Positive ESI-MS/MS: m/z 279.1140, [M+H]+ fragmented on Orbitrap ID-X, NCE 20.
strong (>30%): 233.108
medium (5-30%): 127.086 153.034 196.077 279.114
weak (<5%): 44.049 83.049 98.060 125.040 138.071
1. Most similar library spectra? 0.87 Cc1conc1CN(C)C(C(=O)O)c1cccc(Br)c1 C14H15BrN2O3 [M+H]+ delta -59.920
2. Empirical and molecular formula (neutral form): C14H15FN2O3
3. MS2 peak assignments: 233.108 C13H14FN2O+, 196.077 C10H11FNO2+, 153.034 C8H6FO2+, 127.086 C6H11N2O+
